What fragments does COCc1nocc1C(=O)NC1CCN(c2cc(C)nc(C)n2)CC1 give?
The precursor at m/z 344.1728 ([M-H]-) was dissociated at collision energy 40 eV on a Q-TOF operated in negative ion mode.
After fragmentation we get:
188.120 100
229.144 11
148.089 8
121.077 6
134.071 4
122.076 2
229.153 2
122.074 2
107.063 2
147.081 2
CCS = 192.7
